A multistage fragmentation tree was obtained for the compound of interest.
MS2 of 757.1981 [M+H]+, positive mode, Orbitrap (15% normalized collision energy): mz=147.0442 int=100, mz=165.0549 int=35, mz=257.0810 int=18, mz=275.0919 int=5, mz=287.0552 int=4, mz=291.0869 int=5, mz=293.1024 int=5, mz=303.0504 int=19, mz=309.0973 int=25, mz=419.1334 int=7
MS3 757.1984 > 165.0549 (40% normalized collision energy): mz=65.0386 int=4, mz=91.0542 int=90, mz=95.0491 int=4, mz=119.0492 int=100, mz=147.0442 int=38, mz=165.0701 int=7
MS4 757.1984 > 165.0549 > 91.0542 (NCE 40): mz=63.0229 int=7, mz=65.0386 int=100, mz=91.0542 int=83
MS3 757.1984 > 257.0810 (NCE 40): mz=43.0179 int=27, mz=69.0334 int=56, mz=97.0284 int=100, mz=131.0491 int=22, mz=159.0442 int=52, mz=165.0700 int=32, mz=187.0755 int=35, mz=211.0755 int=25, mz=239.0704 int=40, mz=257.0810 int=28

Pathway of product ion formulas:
C36H37O18+ -(C27H28O15)-> C9H9O3+ -(C2H2O3)-> C7H7+
C36H37O18+ -(C21H24O14)-> C15H13O4+
1. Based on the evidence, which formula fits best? C36H36O18
2. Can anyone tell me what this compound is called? Variabiloside E
3. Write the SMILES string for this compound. CC1OC(OCC2OC(Oc3c(-c4ccc(O)c(O)c4)oc4cc(O)cc(O)c4c3=O)C(O)C(O)C2OC(=O)C=Cc2ccc(O)cc2)C(O)C(O)C1O
